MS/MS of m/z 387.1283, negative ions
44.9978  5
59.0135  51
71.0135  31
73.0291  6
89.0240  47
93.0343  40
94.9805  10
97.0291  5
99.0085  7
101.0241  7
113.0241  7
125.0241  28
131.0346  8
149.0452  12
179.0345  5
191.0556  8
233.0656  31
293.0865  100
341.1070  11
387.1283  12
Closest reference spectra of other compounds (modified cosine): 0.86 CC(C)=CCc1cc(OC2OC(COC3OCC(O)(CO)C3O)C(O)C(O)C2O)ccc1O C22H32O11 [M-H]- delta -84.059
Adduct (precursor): [M-H]-
Assigned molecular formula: C17H24O10
Write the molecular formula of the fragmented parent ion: C17H23O10-
Can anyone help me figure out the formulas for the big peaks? 293.0865 C11H17O9-; 89.0240 C3H5O3-; 59.0135 C2H3O2-
How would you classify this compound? Organic oxygen compounds > Organooxygen compounds > Carbohydrates and carbohydrate conjugates
SMILES: C1(O)C(COC2OCC(O)(CO)C2O)OC(Oc2ccccc2)C(O)C1O
Instrument: Orbitrap ID-X
Which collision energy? stepped or merged NCE 15/20/60
